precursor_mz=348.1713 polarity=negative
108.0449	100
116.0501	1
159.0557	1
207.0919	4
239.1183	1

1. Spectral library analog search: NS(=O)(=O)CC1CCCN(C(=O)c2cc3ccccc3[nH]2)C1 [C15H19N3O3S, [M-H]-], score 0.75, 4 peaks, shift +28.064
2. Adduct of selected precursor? [M-H]-
3. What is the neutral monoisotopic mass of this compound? 349.1790
4. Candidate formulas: C21H23N3O2 (-1.3 ppm), C15H28ClF4NO (-2.8 ppm), C14H28FN5S2 (+4.5 ppm); 20 CHNOPSFCl formulas within 5 ppm
5. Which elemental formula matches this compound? C21H23N3O2
6. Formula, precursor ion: C21H22N3O2-
7. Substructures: amide; benzene ring; pyridine; indole; piperidine
8. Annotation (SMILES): Cc1cc(OCC2CCN(C(=O)c3cc4ccccc4[nH]3)CC2)ccn1
9. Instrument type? Orbitrap ID-X
10. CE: NCE 45
